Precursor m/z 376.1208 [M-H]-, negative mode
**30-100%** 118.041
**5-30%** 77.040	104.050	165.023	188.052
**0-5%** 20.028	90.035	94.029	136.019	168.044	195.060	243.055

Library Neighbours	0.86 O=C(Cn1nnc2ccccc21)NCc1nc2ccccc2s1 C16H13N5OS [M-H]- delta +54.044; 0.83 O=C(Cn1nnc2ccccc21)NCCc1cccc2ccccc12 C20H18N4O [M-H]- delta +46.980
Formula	C20H16FN5O2
Name	2-(1H-1,2,3-benzotriazol-1-yl)-N-{[3-fluoro-4-(pyridin-3-yloxy)phenyl]methyl}acetamide
Smiles	O=C(Cn1nnc2ccccc21)NCc1ccc(Oc2cccnc2)c(F)c1
Instrument	Bruker timsTOF Pro 2
Collision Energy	40 eV
Ccs	194.7
